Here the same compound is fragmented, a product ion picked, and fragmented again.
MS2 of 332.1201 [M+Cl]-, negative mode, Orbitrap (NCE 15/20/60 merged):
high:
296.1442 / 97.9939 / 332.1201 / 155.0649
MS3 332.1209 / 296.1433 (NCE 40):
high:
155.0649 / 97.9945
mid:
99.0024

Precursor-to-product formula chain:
C14H23ClN3O2S-, minus ClH gives C14H22N3O2S-
{"formula": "C14H23N3O2S", "smiles": "CC(C)(C)c1cnc(NC(=O)NC2CC(O)C2(C)C)s1", "name": "1-(5-tert-butyl-1,3-thiazol-2-yl)-3-(3-hydroxy-2,2-dimethylcyclobutyl)urea"}
